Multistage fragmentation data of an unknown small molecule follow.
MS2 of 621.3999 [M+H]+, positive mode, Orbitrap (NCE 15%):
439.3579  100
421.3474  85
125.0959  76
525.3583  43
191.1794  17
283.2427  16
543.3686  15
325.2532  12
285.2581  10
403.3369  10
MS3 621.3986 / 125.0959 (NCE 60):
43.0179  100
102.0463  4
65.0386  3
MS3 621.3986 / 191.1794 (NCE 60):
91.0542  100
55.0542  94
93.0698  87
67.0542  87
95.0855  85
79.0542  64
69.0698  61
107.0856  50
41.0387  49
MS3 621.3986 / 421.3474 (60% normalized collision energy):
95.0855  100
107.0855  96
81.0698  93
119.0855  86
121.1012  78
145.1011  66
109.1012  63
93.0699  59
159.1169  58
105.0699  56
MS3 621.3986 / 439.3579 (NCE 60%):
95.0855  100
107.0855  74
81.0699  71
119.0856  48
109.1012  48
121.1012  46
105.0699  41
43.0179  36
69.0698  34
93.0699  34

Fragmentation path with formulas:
C35H57O9+, minus C27H44O8 gives C8H13O+
C35H57O9+, minus C21H34O9 gives C14H23+
C35H57O9+, minus C5H12O8 gives C30H45O+
C35H57O9+, minus C5H10O7 gives C30H47O2+
{"formula": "C35H56O9", "np_class": "Terpenoids / Triterpenoids / Dammarane and Protostane triterpenoids", "smiles": "C=C(C)C(O)CCC(C)(O)C1(O)CCC2(C)C1C(OC(C)=O)CC1C3(C)CCC(OC(=O)CC(=O)O)C(C)(C)C3CCC12C"}
